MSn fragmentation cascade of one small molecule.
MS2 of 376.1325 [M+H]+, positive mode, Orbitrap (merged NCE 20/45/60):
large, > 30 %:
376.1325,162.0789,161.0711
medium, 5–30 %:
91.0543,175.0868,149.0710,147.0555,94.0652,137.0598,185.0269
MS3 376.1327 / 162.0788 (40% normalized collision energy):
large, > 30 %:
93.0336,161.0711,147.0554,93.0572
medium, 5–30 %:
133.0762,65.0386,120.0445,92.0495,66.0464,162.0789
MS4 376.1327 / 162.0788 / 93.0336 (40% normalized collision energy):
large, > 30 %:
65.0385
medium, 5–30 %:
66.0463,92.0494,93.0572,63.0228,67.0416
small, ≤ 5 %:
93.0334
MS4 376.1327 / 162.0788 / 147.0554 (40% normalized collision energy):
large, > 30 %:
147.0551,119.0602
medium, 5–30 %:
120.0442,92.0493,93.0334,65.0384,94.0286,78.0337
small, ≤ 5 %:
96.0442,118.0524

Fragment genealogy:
C18H22N3O4S+, minus C9H12NO3S gives C9H10N2O+, minus CH3 gives C8H7N2O+
{"formula": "C18H21N3O4S", "smiles": "COc1ccc(S(=O)(=O)NCCc2nc(-c3ccco3)cn2C)c(C)c1"}
